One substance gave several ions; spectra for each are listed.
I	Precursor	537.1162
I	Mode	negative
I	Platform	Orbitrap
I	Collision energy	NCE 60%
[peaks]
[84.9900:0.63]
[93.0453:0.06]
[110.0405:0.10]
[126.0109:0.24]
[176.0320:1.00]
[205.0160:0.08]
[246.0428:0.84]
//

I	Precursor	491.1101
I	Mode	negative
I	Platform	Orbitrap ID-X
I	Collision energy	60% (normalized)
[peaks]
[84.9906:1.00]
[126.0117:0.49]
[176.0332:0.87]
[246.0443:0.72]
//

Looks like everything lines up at 492.1180 from 537.1162 as [M+HCOO]-; 492.1174 from 491.1101 as [M-H]- neutral.
Assigned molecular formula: C23H20ClF3N4O3
Fragment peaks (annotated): from the [M-H]- precursor, 246.0443 C12H9ClN3O-; 176.0332 C7H5F3NO-; 84.9906 CF3O-
Suggested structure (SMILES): c1(-n2nc(N3CCCC(C(=O)Nc4ccc(OC(F)(F)F)cc4)C3)ccc2=O)cccc(Cl)c1
